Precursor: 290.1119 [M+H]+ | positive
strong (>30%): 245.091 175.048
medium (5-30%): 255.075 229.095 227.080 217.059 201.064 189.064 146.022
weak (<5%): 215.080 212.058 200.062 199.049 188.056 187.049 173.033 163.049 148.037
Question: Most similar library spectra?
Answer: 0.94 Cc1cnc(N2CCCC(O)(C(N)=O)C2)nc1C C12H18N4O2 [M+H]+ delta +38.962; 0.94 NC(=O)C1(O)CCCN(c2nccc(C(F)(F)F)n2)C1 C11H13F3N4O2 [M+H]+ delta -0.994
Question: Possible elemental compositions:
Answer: C12H14F3N3O2 (+2.8 ppm), C10H19F3NO3P (-2.9 ppm), C10H11N9O2 (+3.6 ppm), C10H19N5OS2 (+5.3 ppm), C7H21ClN5O3P (-8.4 ppm); 28 CHNOPSFCl formulas within 10 ppm
Question: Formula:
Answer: C12H14F3N3O2
Question: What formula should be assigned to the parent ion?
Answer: C12H15F3N3O2+
Question: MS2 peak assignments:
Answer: 255.075 C12H10F3N2O+; 245.091 C11H12F3N2O+; 229.095 C11H12F3N2+; 227.080 C11H10F3N2+; 217.059 C9H8F3N2O+; 201.064 C9H8F3N2+; 189.064 C8H8F3N2+; 175.048 C7H6F3N2+
Question: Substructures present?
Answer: amide; alcohol; pyridine; piperidine; trifluoromethyl
Question: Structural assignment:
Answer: NC(=O)C1(O)CCCN(c2cc(C(F)(F)F)ccn2)C1
Question: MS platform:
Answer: Bruker timsTOF Pro 2
Question: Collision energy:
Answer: 40 eV
Question: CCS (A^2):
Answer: 157.5
